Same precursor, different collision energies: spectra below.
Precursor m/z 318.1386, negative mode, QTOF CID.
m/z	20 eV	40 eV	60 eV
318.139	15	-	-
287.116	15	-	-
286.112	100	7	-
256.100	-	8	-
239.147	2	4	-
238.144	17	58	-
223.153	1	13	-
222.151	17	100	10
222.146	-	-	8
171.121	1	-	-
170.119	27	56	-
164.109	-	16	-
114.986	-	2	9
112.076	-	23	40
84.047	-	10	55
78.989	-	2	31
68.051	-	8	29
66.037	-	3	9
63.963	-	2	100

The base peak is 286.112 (C13H20NO4S-) when the collision energy is low and 63.963 (O2S-) when it is high.
1. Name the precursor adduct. [M-H]-
2. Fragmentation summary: 286.112 C13H20NO4S-, 238.144 C13H20NO3-, 222.151 C13H20NO2-, 170.119 C9H16NO2-, 164.109 C10H14NO-, 112.076 C6H10NO-, 84.047 C4H6NO-, 68.051 C4H6N-
3. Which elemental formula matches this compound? C14H25NO5S
4. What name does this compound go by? N-(4-methoxy-1,1-dioxo-1lambda6-thiolan-3-yl)-2,2,5,5-tetramethyloxolane-3-carboxamide
5. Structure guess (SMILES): COC1CS(=O)(=O)CC1NC(=O)C1CC(C)(C)OC1(C)C
